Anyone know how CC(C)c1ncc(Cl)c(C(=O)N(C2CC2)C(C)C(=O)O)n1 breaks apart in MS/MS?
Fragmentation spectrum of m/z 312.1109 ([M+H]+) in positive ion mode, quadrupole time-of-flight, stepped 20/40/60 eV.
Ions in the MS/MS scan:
266.106:100 238.111:92 112.991:82 155.038:68 171.069:50 185.085:47 84.082:45 284.117:39 85.980:37 312.112:25 202.134:9 197.085:8
